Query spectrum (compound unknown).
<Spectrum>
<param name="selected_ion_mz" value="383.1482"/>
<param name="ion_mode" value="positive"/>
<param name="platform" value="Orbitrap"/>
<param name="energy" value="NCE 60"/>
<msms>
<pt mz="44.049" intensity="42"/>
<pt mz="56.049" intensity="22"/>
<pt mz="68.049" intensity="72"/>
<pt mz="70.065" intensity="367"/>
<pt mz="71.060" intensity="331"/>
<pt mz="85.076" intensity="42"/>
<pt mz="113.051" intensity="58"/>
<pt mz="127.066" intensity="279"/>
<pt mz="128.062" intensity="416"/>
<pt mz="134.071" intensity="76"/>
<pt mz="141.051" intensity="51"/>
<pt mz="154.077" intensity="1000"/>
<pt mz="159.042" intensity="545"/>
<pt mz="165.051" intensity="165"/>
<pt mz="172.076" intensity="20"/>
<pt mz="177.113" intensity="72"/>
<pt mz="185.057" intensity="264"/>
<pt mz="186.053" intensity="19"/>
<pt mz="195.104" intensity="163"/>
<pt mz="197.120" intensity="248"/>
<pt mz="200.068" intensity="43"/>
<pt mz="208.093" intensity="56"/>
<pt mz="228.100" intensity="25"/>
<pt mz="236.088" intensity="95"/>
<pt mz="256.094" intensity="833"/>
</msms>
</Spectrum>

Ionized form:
[M+H]+
Top-ranked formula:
C18H18F4N4O
What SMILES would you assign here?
Cc1ncnc(N2CCN(C(=O)Cc3cccc(C(F)(F)F)c3)CC2)c1F
